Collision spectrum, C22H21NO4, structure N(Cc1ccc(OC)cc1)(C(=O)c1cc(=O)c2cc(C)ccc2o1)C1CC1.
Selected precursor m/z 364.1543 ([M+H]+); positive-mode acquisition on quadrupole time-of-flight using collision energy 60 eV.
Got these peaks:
> 30 % | 121.065 [C8H9O+]
5–30 % | 77.039 [C6H5+]	78.046 [C6H6+]	91.055 [C7H7+]	119.050 [C8H7O+]	135.045	161.060 [C10H9O2+]	187.076 [C12H11O2+]
CCS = 188.3
